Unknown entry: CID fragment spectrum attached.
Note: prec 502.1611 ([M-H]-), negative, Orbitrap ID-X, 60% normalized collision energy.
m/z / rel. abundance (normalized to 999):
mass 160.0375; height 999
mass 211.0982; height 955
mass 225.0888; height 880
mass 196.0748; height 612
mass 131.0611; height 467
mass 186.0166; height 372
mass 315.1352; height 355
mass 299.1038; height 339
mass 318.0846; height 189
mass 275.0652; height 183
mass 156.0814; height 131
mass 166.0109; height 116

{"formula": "C26H20F3N7O", "groups": "amide; aniline nitrogen; benzene ring; pyridine; pyrazole; pyrimidine; trifluoromethyl", "name": "NVP-BHG712 isomer", "smiles": "Cc1ccc(C(=O)Nc2cccc(C(F)(F)F)c2)cc1Nc1nc(-c2cccnc2)nc2nn(C)cc12"}
